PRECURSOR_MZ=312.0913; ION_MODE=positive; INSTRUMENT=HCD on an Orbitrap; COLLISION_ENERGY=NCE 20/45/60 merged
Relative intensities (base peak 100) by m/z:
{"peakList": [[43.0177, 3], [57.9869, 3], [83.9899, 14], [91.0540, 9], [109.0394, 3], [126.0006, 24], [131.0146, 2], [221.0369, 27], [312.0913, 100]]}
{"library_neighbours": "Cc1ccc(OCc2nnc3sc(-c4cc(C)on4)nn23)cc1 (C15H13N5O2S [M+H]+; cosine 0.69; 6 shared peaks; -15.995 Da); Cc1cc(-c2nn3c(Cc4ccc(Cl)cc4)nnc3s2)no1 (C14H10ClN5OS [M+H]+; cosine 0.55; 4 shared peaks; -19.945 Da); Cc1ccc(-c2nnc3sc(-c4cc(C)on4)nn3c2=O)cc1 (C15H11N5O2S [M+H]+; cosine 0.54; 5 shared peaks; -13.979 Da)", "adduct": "[M+H]+", "neutral_mass": "311.0841", "formula": "C15H13N5OS", "fragments": "221.0369 C8H7N5OS+; 91.0540 C7H7+", "diagnostic_ions": "91.0540 = benzyl/tropylium", "smiles": "Cc1cc(-c2nn3c(CCc4ccccc4)nnc3s2)no1"}
